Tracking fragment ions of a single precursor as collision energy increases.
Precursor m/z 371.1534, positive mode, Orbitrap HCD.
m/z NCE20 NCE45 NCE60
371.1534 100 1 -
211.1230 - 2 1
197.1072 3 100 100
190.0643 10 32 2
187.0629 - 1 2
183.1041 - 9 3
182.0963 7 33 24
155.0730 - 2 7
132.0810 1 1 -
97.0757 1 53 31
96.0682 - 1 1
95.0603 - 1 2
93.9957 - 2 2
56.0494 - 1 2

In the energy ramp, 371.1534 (C19H23N4O2S+) starts as the base peak and 197.1072 (C13H13N2+) ends as it.
- What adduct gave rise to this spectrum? [M+H]+
- For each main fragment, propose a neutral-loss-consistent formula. 197.1072 C13H13N2+, 190.0643 C6H12N3O2S+, 182.0963 C13H12N+, 97.0757 C5H9N2+
- Formula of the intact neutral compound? C19H22N4O2S
- What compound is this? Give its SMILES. Cc1cnn(C)c1S(=O)(=O)N(C)C(C)c1cccc(-c2ccncc2)c1
